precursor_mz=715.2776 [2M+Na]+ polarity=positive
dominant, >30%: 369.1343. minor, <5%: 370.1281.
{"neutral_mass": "346.1441", "formula": "C17H19FN4O3", "rdbe": "10", "instrument": "Bruker timsTOF Pro 2", "collision_energy": "20 eV", "ccs": "256.4"}
